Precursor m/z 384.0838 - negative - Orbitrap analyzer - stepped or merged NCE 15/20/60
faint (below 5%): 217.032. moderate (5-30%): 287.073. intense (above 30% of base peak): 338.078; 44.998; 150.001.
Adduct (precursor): [M+HCOO]-. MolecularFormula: C15H15F2N3O2S. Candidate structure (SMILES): O=C(Nc1ccc(SC(F)F)cc1)c1cc2n(n1)CCCC2O.
